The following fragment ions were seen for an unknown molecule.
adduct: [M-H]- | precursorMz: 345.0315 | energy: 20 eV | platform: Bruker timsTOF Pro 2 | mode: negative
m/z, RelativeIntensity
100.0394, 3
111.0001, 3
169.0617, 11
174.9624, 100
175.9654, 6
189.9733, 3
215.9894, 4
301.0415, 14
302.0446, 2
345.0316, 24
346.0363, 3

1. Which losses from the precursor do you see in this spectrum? CO2 (carbon dioxide) to 301.0415
2. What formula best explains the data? C13H15ClN2O5S
3. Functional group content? carboxylic acid; amide; sulfonamide; benzene ring; aryl chloride
4. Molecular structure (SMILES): CC(NS(=O)(=O)c1ccc(Cl)cc1)C(=O)NC1(C(=O)O)CC1
5. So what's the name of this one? 1-[2-(4-chlorobenzenesulfonamido)propanamido]cyclopropane-1-carboxylic acid
